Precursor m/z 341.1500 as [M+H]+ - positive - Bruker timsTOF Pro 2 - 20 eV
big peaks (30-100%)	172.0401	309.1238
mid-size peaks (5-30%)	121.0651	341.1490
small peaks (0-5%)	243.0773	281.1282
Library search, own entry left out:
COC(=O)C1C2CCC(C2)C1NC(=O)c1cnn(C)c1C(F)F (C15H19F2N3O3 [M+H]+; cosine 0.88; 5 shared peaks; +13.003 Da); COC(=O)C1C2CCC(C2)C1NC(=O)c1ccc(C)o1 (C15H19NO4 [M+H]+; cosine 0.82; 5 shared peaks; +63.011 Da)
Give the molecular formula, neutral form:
C19H20N2O4
Key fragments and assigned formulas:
309.1238 C18H17N2O3+, 172.0401 C10H6NO2+, 121.0651 C8H9O+
DBE:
11
Molecular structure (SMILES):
COC(=O)C1C2CCC(C2)C1NC(=O)c1ccc(-c2cnco2)cc1
Give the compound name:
methyl 3-[4-(1,3-oxazol-5-yl)benzamido]bicyclo[2.2.1]heptane-2-carboxylate
